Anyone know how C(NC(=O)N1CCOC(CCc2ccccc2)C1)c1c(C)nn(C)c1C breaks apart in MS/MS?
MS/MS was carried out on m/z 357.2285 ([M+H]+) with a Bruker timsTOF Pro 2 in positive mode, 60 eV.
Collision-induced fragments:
- TALL (above 30% of base peak): 123.092 [C7H11N2+],166.098 [C8H12N3O+]
- MEDIUM (5-30%): 111.092 [C6H11N2+],109.076 [C6H9N2+],131.086 [C10H11+],91.055 [C7H7+]
- SHORT (below 5%): 82.066 [C5H8N+]
